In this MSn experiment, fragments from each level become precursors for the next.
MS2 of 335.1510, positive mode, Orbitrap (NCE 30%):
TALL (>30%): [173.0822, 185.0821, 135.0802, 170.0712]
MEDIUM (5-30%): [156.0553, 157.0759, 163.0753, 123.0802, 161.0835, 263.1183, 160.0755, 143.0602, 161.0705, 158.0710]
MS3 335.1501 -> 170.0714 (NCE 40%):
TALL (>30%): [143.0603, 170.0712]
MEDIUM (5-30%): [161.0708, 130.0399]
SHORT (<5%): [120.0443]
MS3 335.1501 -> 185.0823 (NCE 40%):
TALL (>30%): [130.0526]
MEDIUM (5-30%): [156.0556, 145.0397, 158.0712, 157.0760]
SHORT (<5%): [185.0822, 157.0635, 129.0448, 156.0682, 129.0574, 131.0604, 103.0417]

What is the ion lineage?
C19H19N4O2+ -(C9H10O2)-> C10H9N4+
Precursor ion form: [M+H]+
Which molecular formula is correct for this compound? C19H18N4O2
Which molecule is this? 2-(3,5-dimethylphenoxy)-N'-(2-quinoxalinylmethylene)acetohydrazide
Compound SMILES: Cc1cc(C)cc(OCC(=O)NN=Cc2cnc3ccccc3n2)c1
